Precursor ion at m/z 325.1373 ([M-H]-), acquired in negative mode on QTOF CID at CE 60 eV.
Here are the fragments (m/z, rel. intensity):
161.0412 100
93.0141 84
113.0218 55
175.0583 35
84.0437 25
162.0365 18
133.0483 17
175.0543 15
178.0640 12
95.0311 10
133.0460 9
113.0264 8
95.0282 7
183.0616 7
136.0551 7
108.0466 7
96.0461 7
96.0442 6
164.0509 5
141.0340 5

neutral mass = 326.1442
fragments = 162.0365 C9H5FNO-; 161.0412 C10H6FO-; 136.0551 C8H7FN-; 133.0460 C9H6F-; 113.0218 C6H3F2-; 96.0442 C5H6NO-; 93.0141 C6H2F-; 84.0437 C4H6NO-
formula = C16H20F2N2O3
smiles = NC(=O)CC1(O)CCCN(C(=O)CCc2ccc(F)cc2F)C1
